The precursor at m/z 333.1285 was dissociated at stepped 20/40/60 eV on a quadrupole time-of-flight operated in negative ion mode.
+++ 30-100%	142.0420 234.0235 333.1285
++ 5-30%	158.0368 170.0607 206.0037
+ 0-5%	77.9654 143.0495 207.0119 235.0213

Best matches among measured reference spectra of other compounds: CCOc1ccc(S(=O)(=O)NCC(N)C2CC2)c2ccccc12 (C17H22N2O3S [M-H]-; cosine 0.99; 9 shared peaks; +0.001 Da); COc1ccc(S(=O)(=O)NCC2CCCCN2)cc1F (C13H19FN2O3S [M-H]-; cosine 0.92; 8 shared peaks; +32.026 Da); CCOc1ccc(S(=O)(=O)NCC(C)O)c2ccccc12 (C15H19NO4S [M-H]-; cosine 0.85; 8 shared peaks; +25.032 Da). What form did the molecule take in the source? [M-H]-. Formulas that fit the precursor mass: C12H25F2O6P (+0.3 ppm), C8H24FN6O3PS (+1.7 ppm), C17H22N2O3S (+2.0 ppm), C19H20F2O3 (-6.8 ppm), C12H20F2N6OS (-8.9 ppm); 62 CHNOPSFCl formulas within 10 ppm. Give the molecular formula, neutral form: C17H22N2O3S. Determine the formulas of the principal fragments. 234.0235 C11H8NO3S-, 206.0037 C10H6O3S-, 77.9654 NO2S-. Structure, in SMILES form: CCOc1ccc(S(=O)(=O)NCC2CCCN2)c2ccccc12.
